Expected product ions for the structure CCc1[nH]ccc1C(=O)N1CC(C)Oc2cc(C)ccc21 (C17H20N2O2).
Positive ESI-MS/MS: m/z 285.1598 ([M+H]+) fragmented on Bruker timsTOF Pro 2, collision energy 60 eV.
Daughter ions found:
[77.040] 14
[79.043] 44
[93.058] 12
[94.066] 53
[107.039] 52
[122.061] 100
[134.061] 13
[146.061] 7
Ion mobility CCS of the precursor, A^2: 166.3
